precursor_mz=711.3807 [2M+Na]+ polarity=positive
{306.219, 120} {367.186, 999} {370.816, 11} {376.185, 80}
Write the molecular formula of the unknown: C17H24N6O2. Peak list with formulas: 367.186 C17H24N6NaO2+. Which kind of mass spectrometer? Bruker timsTOF Pro 2. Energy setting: 20 eV. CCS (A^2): 260.1.
